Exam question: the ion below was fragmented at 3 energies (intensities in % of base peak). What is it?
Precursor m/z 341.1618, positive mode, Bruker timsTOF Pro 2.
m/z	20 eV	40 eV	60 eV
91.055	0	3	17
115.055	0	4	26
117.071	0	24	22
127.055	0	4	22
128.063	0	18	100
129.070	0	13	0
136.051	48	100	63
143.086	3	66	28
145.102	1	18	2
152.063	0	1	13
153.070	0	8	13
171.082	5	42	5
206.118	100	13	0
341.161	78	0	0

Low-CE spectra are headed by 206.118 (C12H16NO2+); high-CE spectra are headed by 128.063 (C10H8+).
1. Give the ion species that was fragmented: [M+H]+
2. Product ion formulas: 206.118 C12H16NO2+, 171.082 C12H11O+, 153.070 C12H9+, 152.063 C12H8+, 145.102 C11H13+, 143.086 C11H11+, 136.051 C6H6N3O+, 129.070 C10H9+
3. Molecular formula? C18H20N4O3
4. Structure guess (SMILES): Cc1nnccc1NC(=O)N1CCC(c2ccccc2C(=O)O)CC1
